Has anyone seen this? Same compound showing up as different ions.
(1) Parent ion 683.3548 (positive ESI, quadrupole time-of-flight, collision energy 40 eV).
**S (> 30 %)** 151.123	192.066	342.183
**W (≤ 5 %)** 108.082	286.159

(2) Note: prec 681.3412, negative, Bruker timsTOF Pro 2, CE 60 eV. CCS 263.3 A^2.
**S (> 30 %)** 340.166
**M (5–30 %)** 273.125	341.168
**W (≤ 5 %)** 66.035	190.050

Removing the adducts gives 341.1738 from 683.3548 as [2M+H]+; 341.1742 from 681.3412 as [2M-H]-.
Suggest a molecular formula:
C19H23N3O3
What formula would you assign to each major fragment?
from the [2M-H]- precursor, 340.166 C19H22N3O3-, 273.125 C15H17N2O3-, 190.050 C10H8NO3-
Translate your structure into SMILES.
CCC(=O)Nc1ccc(O)c(C(=O)N2CCC(n3cccc3)CC2)c1
